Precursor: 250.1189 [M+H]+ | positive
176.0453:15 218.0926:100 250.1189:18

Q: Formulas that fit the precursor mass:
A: C12H15N3O3 (+1.1 ppm), C10H17F2N3S (+2.0 ppm), C7H16ClN7O (+4.6 ppm); 4 CHNOPSFCl formulas within 5 ppm
Q: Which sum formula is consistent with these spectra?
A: C12H15N3O3
Q: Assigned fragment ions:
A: 218.0926 C11H12N3O2+, 176.0453 C8H6N3O2+
Q: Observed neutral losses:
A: CH4O (methanol) to 218.0926
Q: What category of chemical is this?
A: Organoheterocyclic compounds > Benzimidazoles > 2-benzimidazolylcarbamic acid esters
Q: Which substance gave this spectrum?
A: Oxibendazole
Q: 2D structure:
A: CCCOc1ccc2nc(NC(=O)OC)[nH]c2c1
Q: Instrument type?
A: Orbitrap ID-X
Q: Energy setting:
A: NCE 30%
